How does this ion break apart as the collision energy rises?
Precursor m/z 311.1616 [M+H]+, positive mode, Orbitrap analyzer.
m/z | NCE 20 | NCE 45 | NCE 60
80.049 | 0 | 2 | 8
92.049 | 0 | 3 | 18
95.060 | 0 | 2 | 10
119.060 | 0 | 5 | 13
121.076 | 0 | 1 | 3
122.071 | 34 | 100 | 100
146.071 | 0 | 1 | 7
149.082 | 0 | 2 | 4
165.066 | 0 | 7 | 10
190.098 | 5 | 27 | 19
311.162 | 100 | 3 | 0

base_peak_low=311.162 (C16H19N6O+); base_peak_high=122.071 (C6H8N3+)
1. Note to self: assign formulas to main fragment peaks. 190.098 C10H12N3O+; 122.071 C6H8N3+; 119.060 C7H7N2+
2. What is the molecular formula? C16H18N6O
3. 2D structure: O=C(c1cc2c(nn1)CCC2)N1CCN(c2ncccn2)CC1
